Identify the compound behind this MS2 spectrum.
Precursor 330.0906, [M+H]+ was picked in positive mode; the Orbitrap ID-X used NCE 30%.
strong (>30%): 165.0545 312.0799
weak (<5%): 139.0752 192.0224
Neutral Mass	329.0834
Precursor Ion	C16H16N3O3S+
Fragments	312.0799 C16H14N3O2S+; 165.0545 C9H9O3+
Neutral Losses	H2O (water) to 312.0799
Formula	C16H15N3O3S
Rdbe	11
Groups	amide; methoxy; benzene ring
Smiles	COc1ccc(C(=O)Nc2c(C)ccc3nsnc23)c(OC)c1
